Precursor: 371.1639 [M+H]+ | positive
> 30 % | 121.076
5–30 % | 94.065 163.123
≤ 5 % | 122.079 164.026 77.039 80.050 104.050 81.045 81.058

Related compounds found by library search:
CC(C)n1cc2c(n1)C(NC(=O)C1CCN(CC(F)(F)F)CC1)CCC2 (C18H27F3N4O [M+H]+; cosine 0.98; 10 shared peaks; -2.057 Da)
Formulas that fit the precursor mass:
C20H23ClN4O (+1.6 ppm), C13H26N2O10 (-5.7 ppm), C13H19F5N6O (+7.0 ppm), C15H25F3N2O3S (+7.6 ppm); 84 CHNOPSFCl formulas within 10 ppm
Formula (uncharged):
C20H23ClN4O
Q: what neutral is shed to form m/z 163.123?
C10H9ClN2O
Canonical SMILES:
CC(C)n1cc2c(n1)C(NC(=O)Cc1c[nH]c3cccc(Cl)c13)CCC2
Which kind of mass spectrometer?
Bruker timsTOF Pro 2
CE:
60 eV
Collision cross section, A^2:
183.2
